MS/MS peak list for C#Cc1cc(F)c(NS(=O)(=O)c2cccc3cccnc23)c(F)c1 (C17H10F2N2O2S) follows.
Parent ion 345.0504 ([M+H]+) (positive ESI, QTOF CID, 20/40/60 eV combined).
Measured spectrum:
1) 77.0389:6 [C6H5+]
2) 101.0389:15 [C8H5+]
3) 128.0500:100 [C9H6N+]
4) 153.0391:30
5) 160.0216:2
6) 173.0292:2
7) 192.0119:52 [C9H6NO2S+]
8) 194.0092:3 [C6H6F2NO2S+]
9) 345.0509:33 [C17H11F2N2O2S+]
Ion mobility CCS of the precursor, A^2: 170.4
